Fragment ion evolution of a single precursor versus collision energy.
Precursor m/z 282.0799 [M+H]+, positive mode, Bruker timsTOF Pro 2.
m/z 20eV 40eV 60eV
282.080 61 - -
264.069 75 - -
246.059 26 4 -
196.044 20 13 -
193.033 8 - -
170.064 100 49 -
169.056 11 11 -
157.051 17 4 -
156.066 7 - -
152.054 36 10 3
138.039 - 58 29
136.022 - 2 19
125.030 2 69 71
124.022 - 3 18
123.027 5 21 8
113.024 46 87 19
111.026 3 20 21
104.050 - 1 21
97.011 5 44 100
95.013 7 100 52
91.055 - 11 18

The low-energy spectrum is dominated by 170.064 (C8H12NOS+), the high-energy spectrum by 97.011 (C5H5S+).
Anyone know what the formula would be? C13H15NO4S. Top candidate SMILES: C1COC(c2cccs2)CN1C(=O)C1(C(=O)O)CC1.
